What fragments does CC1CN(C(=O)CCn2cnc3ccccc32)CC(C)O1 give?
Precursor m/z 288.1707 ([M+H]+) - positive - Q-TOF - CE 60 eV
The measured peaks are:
- INTENSE (over 30%): 84.0446 [C4H6NO+]
- MODERATE (5 to 30%): 84.0809 [C5H10N+] 96.0808 [C6H10N+] 98.0967 [C6H12N+] 114.0913 [C6H12NO+] 119.0612 [C7H7N2+] 142.0863 [C7H12NO2+] 142.1228 [C8H16NO+] 145.0394 170.1178 [C9H16NO2+]
- FAINT (up to 5%): 70.0653 [C4H8N+] 80.0492 [C5H6N+] 81.0576 [C5H7N+] 90.0328 92.0496 [C6H6N+] 94.0645 [C6H8N+] 100.0758 [C5H10NO+] 104.0513 117.0457 [C7H5N2+] 124.1133 [C8H14N+]
Ion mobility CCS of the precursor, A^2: 172.7
